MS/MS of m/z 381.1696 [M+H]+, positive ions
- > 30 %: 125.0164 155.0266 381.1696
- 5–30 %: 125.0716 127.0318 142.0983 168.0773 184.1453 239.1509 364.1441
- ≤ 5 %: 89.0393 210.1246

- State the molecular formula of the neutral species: C18H25ClN4O3
- Identify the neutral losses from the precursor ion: H3N (ammonia) to 364.1441
- Proposed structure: COc1ccc(Cl)cc1CNC(=O)N1CCC2C(C1)NC(=O)N2C(C)C
- Instrument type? Bruker timsTOF Pro 2
- CE: stepped 20/40/60 eV
- CCS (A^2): 180.6
